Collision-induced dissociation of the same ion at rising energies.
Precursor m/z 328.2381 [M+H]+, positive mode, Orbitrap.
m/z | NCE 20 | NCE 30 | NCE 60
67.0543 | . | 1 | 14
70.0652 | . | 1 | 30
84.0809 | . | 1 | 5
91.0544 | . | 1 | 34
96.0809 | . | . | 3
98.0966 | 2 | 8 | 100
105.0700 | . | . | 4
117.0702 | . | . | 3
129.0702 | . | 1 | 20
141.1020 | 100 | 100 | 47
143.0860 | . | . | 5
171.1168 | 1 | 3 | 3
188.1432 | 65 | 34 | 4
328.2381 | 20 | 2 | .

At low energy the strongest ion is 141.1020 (C7H13N2O+), but at high energy 98.0966 (C6H12N+) outgrows it.
What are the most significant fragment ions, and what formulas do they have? 188.1432 C13H18N+, 141.1020 C7H13N2O+, 129.0702 C10H9+, 98.0966 C6H12N+, 91.0544 C7H7+, 70.0652 C4H8N+, 67.0543 C5H7+
Composition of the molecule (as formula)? C20H29N3O
Connectivity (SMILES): CN1CCCC(NC(=O)N2C3CCC2CC(c2ccccc2)C3)C1
